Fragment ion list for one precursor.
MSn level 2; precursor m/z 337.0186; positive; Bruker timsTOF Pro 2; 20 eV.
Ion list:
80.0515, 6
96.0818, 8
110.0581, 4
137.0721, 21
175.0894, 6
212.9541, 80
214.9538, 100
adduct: [M+H]+
precursor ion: C14H14BrN2O3+
formula: C14H13BrN2O3
smiles: N#CC1(C(=O)NCc2cc(Br)c3c(c2)OCO3)CCC1
